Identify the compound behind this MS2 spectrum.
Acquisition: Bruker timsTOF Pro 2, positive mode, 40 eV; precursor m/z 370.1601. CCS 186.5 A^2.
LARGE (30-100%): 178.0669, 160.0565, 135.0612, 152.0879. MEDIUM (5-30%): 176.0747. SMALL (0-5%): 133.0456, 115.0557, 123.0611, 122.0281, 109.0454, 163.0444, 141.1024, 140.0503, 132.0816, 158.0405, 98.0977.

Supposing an [M+H]+ ion, M works out to 370.1601 - 1.0073 = 369.1528 Da.
Taking C17H24FN3O3S from the 75 candidates at 10 ppm (+1.6 ppm error, RDBE 7).
Working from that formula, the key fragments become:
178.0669 C10H9FNO+, loss of C7H16N2O2S
176.0747 C7H14NO2S+, loss of C10H11FN2O
160.0565 C10H7FN+, loss of C7H18N2O3S
152.0879 C9H11FN+, loss of C8H14N2O3S
135.0612 C9H8F+, loss of C8H17N3O3S
133.0456 C9H6F+, loss of C8H19N3O3S
123.0611 C8H8F+, loss of C9H17N3O3S
Bond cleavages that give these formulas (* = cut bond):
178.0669 *C(=O)N1CCc2cc(F)ccc2C1
176.0747 *CC1CCN(S(C)(=O)=O)CC1
152.0879 *N1CCc2cc(F)ccc2C1
135.0612 *CCc1cc(F)ccc1C*
Matched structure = 6-fluoro-N-[(1-methanesulfonylpiperidin-4-yl)methyl]-1,2,3,4-tetrahydroisoquinoline-2-carboxamide, C17H24FN3O3S, CS(=O)(=O)N1CCC(CNC(=O)N2CCc3cc(F)ccc3C2)CC1
